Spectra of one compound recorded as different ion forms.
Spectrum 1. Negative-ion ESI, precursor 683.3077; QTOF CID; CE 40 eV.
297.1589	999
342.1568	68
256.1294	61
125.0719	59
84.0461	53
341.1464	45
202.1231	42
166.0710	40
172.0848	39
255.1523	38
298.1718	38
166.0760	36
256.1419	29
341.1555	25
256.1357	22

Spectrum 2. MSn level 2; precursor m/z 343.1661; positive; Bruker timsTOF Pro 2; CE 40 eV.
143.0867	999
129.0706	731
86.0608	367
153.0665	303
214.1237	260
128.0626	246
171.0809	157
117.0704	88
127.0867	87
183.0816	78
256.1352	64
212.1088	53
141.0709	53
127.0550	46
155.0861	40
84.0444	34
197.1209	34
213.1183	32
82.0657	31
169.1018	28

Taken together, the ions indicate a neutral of 342.1575 from 683.3077 as [2M-H]-; 342.1588 from 343.1661 as [M+H]+.
Deduce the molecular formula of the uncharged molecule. C19H22N2O4. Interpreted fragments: from the [2M-H]- precursor, 297.1589 C18H21N2O2-, 255.1523 C16H19N2O-, 202.1231 C13H16NO-, 125.0719 C6H9N2O-, 84.0461 C4H6NO-. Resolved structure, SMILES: Cc1noc(C)c1N(C)C(=O)CC1(C(=O)O)CCCc2ccccc21.
